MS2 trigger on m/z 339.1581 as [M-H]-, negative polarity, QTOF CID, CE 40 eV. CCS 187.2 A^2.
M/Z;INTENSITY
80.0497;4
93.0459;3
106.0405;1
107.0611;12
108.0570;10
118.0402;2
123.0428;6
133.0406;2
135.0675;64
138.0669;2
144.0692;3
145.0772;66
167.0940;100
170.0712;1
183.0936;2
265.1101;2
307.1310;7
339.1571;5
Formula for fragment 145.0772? C9H9N2-. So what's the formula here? C17H20N6O2. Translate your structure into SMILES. COC1CN(C(=O)c2cnn3c(C)c(C)ccc23)CC1c1c[nH]nn1.
